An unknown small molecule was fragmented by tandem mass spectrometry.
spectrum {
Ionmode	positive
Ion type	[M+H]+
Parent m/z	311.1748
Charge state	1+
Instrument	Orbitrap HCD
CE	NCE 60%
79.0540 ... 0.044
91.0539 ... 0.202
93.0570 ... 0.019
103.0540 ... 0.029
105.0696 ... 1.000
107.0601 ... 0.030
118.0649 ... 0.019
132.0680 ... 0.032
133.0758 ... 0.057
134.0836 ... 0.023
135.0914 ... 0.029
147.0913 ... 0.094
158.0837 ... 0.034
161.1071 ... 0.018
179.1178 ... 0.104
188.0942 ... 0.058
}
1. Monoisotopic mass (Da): 310.1681
2. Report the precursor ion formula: C19H23N2O2+
3. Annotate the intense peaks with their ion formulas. 179.1178 C10H15N2O+, 105.0696 C8H9+, 91.0539 C7H7+
4. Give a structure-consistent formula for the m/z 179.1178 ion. C10H15N2O+
5. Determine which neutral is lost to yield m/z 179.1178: C9H8O
6. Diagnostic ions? 91.0539 = benzyl/tropylium
7. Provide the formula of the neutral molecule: C19H22N2O2
8. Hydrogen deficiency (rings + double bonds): 10
9. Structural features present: amide; aniline nitrogen; benzene ring; morpholine
10. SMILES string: O=C(CCc1ccccc1)Nc1ccccc1N1CCOCC1
